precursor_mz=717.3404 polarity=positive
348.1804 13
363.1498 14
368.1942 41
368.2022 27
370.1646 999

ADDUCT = [2M+Na]+
NEUTRAL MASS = 347.1746
FORMULA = C20H21N5O
FRAGMENTS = 370.1646 C20H21N5NaO+
INSTRUMENT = Bruker timsTOF Pro 2
COLLISION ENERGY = 40 eV
CCS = 260.2
